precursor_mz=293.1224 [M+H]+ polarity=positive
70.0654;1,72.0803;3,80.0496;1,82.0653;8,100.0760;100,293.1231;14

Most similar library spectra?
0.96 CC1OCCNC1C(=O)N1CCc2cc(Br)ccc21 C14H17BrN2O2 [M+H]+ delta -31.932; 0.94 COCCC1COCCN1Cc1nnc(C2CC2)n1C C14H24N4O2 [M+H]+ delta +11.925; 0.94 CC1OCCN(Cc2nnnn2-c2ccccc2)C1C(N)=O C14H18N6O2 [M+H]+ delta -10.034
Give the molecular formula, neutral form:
C11H15F3N4O2
Which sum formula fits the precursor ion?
C11H16F3N4O2+
Identify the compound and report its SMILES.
CC1OCCNC1C(=O)Nc1cnn(CC(F)(F)F)c1
Which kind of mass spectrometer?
Bruker timsTOF Pro 2
Collision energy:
20/40/60 eV combined
CCS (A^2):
162.3
